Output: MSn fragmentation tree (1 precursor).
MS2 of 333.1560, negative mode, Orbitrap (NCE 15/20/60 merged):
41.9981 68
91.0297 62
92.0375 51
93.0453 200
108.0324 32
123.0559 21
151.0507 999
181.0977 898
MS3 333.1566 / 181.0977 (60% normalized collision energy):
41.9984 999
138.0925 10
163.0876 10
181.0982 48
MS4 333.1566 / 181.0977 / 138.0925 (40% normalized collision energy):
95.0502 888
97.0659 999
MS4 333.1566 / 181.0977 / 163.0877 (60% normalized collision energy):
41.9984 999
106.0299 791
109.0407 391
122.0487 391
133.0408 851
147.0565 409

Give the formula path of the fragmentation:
C16H21N4O4-, minus C7H8N2O2 gives C9H13N2O2-, minus CHNO gives C8H12NO-
C16H21N4O4-, minus C7H8N2O2 gives C9H13N2O2-, minus H2O gives C9H11N2O-
ADDUCT: [M-H]-
FORMULA: C16H22N4O4
SMILES: COC(=O)c1cccc(NC(=O)CNC2(C(N)=O)CCCCC2)n1
